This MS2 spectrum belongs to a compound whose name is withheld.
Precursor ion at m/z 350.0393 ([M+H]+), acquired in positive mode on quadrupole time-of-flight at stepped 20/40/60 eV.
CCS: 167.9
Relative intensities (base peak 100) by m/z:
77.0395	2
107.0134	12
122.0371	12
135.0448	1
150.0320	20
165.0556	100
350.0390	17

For [M+H]+ the neutral molecule weighs 350.0393 - 1.0073 = 349.0320.
Allowing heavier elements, C16H16BrNO3 fits at +1.9 ppm (RDBE 9).
Annotated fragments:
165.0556 C9H9O3+, loss of C7H8BrN
122.0371 C7H6O2+, loss of C9H11BrNO
Fragment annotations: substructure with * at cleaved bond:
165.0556 *C(=O)c1c(OC)cccc1OC
Correct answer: COc1cccc(OC)c1C(=O)Nc1ccc(Br)cc1C with formula C16H16BrNO3
